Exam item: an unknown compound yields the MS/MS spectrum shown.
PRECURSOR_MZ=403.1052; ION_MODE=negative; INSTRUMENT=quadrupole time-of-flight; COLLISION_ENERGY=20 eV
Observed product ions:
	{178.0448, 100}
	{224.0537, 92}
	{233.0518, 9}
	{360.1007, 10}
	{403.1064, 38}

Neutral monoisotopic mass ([M-H]-): 403.1052 + 1.0073 = 404.1125 Da
Formula: C19H18F2N4O2S, +1.5 ppm, RDBE 12 (one of 193 candidates at 10 ppm).
Observed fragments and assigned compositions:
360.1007 C18H16F2N3OS-, loss of isocyanic acid (CHNO)
178.0448 C8H8N3S-, loss of C11H9F2NO2
Annotation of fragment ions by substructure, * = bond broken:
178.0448 *c1sc2nc(C)nc(N)c2c1C
Verdict: 4-amino-N-[(1R,2S)-2-[4-(difluoromethoxy)phenyl]cyclopropyl]-2,5-dimethylthieno[2,3-d]pyrimidine-6-carboxamide, formula C19H18F2N4O2S, SMILES Cc1nc(N)c2c(C)c(C(=O)NC3CC3c3ccc(OC(F)F)cc3)sc2n1.
Isomeric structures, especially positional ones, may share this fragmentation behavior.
